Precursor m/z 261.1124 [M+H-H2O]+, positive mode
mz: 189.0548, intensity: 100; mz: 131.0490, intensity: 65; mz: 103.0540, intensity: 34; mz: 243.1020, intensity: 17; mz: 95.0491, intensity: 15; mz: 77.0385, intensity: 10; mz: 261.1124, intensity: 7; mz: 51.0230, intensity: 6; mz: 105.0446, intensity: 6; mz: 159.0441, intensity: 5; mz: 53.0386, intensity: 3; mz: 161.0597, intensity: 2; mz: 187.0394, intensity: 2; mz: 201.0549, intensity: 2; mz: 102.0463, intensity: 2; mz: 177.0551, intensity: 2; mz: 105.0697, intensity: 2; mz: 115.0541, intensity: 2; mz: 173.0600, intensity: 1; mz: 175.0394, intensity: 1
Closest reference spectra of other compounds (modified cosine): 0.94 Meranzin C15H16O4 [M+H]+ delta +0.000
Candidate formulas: C11H14F4N4 (+0.8 ppm), C15H18O5 (+1.0 ppm), C8H18N6O3S (-1.5 ppm), C8H16ClFN8 (-4.9 ppm); 12 CHNOPSFCl formulas within 5 ppm
Formula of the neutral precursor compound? C15H18O5
Diagnostic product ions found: 77.0385 = phenyl
Chemical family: Coumarins and derivatives
Functional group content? alcohol; methoxy; benzene ring
Structure, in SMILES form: COc1ccc2ccc(=O)oc2c1CC(O)C(C)(C)O
Name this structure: Meranzin
MS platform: Orbitrap ID-X, MSn scans merged into one pseudo-MS2
Collision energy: merged NCE 15/20/30/40/60
